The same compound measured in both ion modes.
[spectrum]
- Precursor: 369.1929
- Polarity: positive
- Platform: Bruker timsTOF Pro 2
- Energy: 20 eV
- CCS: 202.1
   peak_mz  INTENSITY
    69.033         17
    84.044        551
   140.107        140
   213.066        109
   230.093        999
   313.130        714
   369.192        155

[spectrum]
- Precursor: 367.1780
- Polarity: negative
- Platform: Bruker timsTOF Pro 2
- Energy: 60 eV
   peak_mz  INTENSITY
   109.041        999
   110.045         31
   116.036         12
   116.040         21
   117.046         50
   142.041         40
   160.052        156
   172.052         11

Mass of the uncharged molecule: 368.1856 from 369.1929 as [M+H]+; 368.1853 from 367.1780 as [M-H]-.
Predicted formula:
C20H24N4O3
Annotate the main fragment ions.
from the [M-H]- precursor, 160.052 C8H6N3O-; 142.041 C8H4N3-; 117.046 C7H5N2-; 109.041 C5H5N2O-
What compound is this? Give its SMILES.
C1(NC(=O)c2cccc(-c3noc(C4CC4)n3)c2)CC(=O)N(C(C)(C)C)C1
